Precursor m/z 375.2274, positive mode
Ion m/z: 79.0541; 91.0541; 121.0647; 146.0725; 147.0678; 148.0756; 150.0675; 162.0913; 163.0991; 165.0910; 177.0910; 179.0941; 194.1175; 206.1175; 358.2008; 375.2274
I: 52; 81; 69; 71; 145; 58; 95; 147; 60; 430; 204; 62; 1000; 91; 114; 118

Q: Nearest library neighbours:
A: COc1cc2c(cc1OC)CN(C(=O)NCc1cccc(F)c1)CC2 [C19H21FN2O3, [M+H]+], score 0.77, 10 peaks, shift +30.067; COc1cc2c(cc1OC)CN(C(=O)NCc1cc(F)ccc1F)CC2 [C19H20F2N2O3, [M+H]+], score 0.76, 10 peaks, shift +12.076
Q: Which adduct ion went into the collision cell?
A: [M+H]+
Q: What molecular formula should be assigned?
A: C21H30N2O4
Q: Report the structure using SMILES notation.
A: COc1cc(CCN)c(Cc2cc(OC)c(OC)cc2CCN)cc1OC
Q: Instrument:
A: Orbitrap ID-X, MSn scans merged into one pseudo-MS2
Q: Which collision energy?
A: NCE 20/30/40/60 merged
